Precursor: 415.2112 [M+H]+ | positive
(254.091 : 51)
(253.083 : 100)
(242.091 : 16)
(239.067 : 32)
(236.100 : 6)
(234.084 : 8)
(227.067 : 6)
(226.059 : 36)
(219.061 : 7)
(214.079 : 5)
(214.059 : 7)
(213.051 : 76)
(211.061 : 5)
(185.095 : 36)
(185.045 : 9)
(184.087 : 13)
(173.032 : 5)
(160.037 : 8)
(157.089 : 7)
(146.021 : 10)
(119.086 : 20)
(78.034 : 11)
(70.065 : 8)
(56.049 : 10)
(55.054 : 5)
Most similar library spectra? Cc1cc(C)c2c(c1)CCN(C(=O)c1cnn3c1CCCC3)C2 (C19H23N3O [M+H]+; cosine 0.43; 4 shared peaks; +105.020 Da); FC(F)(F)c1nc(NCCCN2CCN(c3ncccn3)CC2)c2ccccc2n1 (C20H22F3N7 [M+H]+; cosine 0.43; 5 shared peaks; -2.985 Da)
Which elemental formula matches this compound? C23H25F3N4
SMILES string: FC(F)(F)c1c(CN2CCC(c3ccccc3)CC2)ccn2c(CC3CC3)nnc12
Instrument: Orbitrap ID-X
Which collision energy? NCE 60%
